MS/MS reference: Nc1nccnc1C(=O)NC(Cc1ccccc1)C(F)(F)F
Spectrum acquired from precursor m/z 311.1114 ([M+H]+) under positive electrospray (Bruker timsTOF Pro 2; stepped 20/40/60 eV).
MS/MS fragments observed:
dominant (>30%):
94.040 [C4H4N3+]; 122.035 [C5H4N3O+]; 311.112 [C14H14F3N4O+]
intermediate (5-30%):
67.029; 109.045
minor (<5%):
293.101 [C14H12F3N4+]
Ion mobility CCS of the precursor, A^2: 170.2
